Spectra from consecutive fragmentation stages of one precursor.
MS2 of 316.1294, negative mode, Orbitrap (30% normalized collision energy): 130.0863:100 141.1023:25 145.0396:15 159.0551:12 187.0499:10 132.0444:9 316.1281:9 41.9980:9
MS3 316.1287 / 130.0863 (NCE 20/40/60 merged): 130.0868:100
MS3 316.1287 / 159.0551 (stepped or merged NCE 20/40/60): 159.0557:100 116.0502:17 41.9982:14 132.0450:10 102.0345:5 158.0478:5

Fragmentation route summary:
C16H18N3O4-, minus C7H11NO3 gives C9H7N2O-
In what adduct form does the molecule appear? [M-H]-. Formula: C16H19N3O4. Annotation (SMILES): CC(C)CC(NC(=O)Cn1ncc2ccccc2c1=O)C(=O)O.
